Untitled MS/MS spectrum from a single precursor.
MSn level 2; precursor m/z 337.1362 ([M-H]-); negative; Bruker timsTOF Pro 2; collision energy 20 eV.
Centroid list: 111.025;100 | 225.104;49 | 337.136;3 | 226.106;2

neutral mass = 338.1431
precursor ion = C20H18FN2O2-
fragments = 111.025 C6H4FO-
formula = C20H19FN2O2
rdbe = 12
groups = amide; benzene ring; indole; pyrrolidine; aryl fluoride
smiles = O=C(c1cccc2cc[nH]c12)N1CCCC1COc1ccc(F)cc1
name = 7-{2-[(4-fluorophenoxy)methyl]pyrrolidine-1-carbonyl}-1H-indole
